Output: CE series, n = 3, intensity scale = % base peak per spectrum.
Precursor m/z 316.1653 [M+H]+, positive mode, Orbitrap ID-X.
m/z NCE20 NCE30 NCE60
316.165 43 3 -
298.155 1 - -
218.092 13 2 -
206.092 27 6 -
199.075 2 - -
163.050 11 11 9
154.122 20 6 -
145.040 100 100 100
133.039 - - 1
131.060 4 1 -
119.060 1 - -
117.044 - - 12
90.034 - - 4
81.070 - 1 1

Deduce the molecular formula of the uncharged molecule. C17H21N3O3. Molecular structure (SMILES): O=C(c1ccc2cccnn12)N1CCOC2(CCOCC2)CC1.
